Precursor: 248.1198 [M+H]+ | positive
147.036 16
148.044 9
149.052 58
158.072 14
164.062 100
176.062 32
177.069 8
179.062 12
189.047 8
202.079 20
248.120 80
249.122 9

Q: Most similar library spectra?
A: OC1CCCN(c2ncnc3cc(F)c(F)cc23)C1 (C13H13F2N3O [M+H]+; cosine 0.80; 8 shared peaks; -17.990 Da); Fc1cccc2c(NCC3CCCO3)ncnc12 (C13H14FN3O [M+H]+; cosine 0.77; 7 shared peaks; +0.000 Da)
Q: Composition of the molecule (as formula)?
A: C13H14FN3O
Q: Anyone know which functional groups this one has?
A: alcohol; benzene ring; piperidine; pyrimidine; aryl fluoride
Q: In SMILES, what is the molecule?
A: OC1CCCN(c2ncnc3cccc(F)c23)C1
Q: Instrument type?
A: Bruker timsTOF Pro 2
Q: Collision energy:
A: 40 eV
